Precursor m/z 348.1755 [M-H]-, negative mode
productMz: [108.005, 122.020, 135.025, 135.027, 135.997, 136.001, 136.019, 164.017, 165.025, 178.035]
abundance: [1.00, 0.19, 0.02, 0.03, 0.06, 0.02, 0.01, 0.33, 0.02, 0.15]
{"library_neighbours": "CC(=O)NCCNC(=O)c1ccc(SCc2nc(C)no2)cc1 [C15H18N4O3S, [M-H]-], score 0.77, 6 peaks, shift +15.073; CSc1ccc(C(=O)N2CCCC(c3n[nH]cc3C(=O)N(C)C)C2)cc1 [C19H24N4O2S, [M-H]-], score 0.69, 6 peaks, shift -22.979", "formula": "C18H27N3O2S", "precursor_ion": "C18H26N3O2S-", "smiles": "CC(C)Sc1ccc(C(=O)NCCCN2CCCC2C(N)=O)cc1", "name": "1-(3-{[4-(propan-2-ylsulfanyl)phenyl]formamido}propyl)pyrrolidine-2-carboxamide", "instrument": "Bruker timsTOF Pro 2", "collision_energy": "60 eV", "ccs": "189.4"}
